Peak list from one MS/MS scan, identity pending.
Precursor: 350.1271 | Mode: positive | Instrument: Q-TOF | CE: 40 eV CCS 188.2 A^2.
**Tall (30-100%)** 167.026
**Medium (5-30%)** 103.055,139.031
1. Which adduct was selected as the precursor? [M+H]+
2. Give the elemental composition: C17H20ClN3O3
3. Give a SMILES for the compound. Cc1cc(Cl)c(C(=O)NCc2nnc(C3CCCOC3)o2)cc1C
4. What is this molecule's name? 2-chloro-4,5-dimethyl-N-{[5-(oxan-3-yl)-1,3,4-oxadiazol-2-yl]methyl}benzamide
